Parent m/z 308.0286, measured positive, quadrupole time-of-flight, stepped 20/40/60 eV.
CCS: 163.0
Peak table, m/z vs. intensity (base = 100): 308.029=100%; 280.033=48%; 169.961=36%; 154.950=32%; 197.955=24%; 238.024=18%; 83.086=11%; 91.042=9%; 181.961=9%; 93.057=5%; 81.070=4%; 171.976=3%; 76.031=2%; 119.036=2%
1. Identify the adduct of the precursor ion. [M+H-H2O]+
2. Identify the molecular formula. C14H16BrNO3
3. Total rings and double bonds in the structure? 7
4. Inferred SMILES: O=C(CC1(C(=O)O)CCCC1)Nc1cccc(Br)c1
